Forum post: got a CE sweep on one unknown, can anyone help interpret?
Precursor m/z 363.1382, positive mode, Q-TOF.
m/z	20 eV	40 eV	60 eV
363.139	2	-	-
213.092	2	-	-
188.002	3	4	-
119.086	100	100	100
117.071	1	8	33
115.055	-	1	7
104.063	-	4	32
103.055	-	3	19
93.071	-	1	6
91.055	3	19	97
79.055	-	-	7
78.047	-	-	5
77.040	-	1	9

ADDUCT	[M+H]+
FRAGMENTS	119.086 C9H11+, 117.071 C9H9+, 104.063 C8H8+, 103.055 C8H7+, 91.055 C7H7+
FORMULA	C18H22N2O4S
SMILES	CCc1ccc(CN(C(=O)c2coc(S(=O)(=O)NC)c2)C2CC2)cc1
NAME	N-cyclopropyl-N-[(4-ethylphenyl)methyl]-5-(methylsulfamoyl)furan-3-carboxamide
